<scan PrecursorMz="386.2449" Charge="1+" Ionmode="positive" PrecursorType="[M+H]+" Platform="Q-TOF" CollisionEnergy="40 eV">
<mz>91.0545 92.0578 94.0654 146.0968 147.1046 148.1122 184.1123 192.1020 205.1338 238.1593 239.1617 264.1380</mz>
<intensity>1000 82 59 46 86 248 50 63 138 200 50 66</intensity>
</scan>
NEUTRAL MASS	385.2365
FRAGMENTS	205.1338 C12H17N2O+; 148.1122 C10H14N+; 91.0545 C7H7+
DIAGNOSTIC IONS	91.0545 = benzyl/tropylium
FORMULA	C22H31N3O3
GROUPS	amide; alcohol; tertiary amine; benzene ring; piperidine
SMILES	CNC(=O)c1ccc(C2CCCCN2CC(O)COCc2ccccc2)n1C
